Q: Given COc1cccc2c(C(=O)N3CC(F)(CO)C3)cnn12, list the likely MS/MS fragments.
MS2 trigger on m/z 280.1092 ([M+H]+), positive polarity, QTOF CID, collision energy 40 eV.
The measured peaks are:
mz,intensity,formula
175.051,100,C9H7N2O2+
160.027,53,C8H4N2O2+
147.056,20,C8H7N2O+
132.032,15,C7H4N2O+
119.060,19,C7H7N2+
104.037,3,C6H4N2+
82.029,2,C4H4NO+
Ion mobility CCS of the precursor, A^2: 160.7
